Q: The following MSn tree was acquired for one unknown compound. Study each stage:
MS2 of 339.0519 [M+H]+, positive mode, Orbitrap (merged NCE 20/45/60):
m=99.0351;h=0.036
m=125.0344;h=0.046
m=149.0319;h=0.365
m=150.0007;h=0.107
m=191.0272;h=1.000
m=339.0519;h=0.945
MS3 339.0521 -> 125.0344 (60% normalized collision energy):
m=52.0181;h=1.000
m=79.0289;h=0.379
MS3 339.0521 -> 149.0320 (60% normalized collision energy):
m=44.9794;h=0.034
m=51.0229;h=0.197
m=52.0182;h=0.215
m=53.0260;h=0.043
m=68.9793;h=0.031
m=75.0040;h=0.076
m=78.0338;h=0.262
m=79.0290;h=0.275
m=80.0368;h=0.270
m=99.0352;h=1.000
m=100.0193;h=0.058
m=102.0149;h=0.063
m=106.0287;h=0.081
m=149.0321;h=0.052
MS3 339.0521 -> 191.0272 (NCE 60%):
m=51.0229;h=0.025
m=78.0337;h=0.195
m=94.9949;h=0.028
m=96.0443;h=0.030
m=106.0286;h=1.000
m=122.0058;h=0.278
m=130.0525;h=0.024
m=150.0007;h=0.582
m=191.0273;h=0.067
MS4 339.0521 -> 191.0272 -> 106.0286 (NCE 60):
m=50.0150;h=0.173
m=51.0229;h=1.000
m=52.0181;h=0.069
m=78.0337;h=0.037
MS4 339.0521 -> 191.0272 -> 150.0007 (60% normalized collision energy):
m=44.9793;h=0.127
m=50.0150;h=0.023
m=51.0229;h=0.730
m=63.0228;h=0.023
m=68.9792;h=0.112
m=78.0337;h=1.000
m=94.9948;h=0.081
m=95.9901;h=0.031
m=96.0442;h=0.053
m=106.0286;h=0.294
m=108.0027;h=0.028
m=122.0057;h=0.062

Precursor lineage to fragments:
C14H10F3N4OS+ -(C9H6N2OS)-> C5H4F3N2+
C14H10F3N4OS+ -(C5H3F3N2)-> C9H7N2OS+ -(C2H3N)-> C7H4NOS+
Composition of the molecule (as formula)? C14H9F3N4OS
2D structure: n1ccc(C(F)(F)F)nc1C(=O)Nc1ccc2sc(C)nc2c1
